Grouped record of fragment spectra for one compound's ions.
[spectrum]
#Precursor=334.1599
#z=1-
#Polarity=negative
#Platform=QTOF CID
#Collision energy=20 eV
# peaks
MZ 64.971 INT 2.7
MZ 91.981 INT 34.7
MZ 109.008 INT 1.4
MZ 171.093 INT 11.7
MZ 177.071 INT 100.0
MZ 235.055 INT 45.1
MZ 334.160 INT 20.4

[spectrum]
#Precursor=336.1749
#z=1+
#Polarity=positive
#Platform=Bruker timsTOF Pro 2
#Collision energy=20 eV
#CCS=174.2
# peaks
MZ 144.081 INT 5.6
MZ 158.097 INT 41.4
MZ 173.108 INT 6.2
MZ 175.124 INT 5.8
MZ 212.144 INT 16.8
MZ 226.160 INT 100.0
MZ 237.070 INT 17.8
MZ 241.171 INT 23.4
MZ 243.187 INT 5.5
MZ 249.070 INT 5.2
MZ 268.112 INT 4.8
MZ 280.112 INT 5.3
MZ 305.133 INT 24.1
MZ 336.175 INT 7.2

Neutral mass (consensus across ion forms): 335.1672 from 334.1599 as [M-H]-, 335.1676 from 336.1749 as [M+H]+
Formula: C17H25N3O2S
Fragments: from the [M+H]+ precursor, 305.133 C16H21N2O2S+, 237.070 C11H13N2O2S+, 175.124 C11H15N2+, 173.108 C11H13N2+, 158.097 C11H12N+
Smiles: Cc1cccc2[nH]cc(CCNS(=O)(=O)N(C)C(C)C3CC3)c12
Name: (1-cyclopropylethyl)(methyl){[2-(4-methyl-1H-indol-3-yl)ethyl]sulfamoyl}amine
